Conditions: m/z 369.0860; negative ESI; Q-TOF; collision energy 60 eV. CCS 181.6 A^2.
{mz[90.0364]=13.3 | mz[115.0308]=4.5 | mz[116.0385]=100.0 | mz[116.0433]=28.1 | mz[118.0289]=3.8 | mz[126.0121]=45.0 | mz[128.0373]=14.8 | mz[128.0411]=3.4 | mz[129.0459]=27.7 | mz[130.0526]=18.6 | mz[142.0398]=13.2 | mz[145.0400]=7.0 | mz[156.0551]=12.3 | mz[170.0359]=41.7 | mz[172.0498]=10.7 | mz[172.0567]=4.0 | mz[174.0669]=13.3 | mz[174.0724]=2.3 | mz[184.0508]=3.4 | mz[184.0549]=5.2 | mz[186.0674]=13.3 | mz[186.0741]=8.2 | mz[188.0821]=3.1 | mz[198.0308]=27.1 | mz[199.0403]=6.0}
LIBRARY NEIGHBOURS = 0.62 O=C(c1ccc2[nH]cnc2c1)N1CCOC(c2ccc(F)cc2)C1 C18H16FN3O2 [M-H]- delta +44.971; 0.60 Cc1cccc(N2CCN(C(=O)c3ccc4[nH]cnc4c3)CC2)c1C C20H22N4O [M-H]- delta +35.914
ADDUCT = [M-H]-
FORMULA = C17H15ClN6O2
PRECURSOR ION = C17H14ClN6O2-
SMILES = CN(CC(=O)Nc1ccccc1Cl)C(=O)c1cccc(-n2cnnn2)c1
